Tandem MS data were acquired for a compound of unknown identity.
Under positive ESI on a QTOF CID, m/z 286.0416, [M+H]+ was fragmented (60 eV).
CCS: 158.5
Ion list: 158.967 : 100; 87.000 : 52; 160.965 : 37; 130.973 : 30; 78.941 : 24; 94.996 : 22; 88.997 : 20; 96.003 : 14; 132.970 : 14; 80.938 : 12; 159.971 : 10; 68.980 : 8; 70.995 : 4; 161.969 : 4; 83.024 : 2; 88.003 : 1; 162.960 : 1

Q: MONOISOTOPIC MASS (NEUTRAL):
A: 285.0339
Q: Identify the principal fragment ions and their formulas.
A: 158.967 C6H4ClOS+; 130.973 C5H4ClS+; 96.003 C5H4S+; 94.996 C5H3S+
Q: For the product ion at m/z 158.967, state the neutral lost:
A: C5H9N3O
Q: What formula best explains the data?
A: C11H12ClN3O2S
Q: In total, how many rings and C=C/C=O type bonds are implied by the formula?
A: 7
Q: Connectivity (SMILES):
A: Cc1noc(CN(C)C(=O)c2scc(C)c2Cl)n1
